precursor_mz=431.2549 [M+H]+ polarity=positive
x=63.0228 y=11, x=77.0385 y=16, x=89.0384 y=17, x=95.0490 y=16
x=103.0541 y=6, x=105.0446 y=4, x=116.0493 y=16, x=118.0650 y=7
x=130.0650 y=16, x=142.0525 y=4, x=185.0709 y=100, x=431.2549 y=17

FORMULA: C25H30N6O
SMILES: Cc1c(C(=O)N2CC3CN(c4ccc(C(C)(C)C)nn4)CC3C2)cnn1-c1ccccc1
INSTRUMENT: Orbitrap ID-X, MSn scans merged into one pseudo-MS2
COLLISION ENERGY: NCE 20/40/45/60 merged
